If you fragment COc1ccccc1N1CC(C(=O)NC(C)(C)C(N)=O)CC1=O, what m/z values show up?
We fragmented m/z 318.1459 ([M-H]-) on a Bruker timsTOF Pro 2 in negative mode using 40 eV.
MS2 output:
98.025 5 C4H4NO2-
107.038 100 C6H5NO-
110.026 15 C5H4NO2-
122.049 4 C6H6N2O-
122.062 2 C7H8NO-
136.063 19
137.071 24 C7H9N2O-
138.042 2 C6H6N2O2-
139.088 3 C7H11N2O-
151.087 21 C8H11N2O-
152.071 6 C8H10NO2-
153.066 4 C7H9N2O2-
162.043 5 C8H6N2O2-
165.067 61 C8H9N2O2-
177.066 58 C9H9N2O2-
216.068 7 C12H10NO3-
Ion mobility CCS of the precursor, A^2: 179.4
